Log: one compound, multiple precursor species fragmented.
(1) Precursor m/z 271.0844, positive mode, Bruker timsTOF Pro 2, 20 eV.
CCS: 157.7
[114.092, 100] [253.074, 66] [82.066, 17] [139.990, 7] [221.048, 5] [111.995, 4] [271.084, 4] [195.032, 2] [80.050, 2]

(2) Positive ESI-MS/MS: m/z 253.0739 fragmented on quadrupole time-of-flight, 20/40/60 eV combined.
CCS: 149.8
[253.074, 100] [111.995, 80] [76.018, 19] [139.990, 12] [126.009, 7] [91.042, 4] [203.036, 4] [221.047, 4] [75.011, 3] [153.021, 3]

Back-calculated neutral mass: 270.0771 from 271.0844 as [M+H]+, 270.0772 from 253.0739 as [M+H-H2O]+.
1. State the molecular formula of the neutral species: C12H15ClN2O3
2. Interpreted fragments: from the [M+H-H2O]+ precursor, 221.047 C11H10ClN2O+, 203.036 C11H8ClN2+, 139.990 C6H3ClNO+, 111.995 C5H3ClN+, 76.018 C5H2N+
3. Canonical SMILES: COC1CC(CO)N(C(=O)c2ccc(Cl)cn2)C1
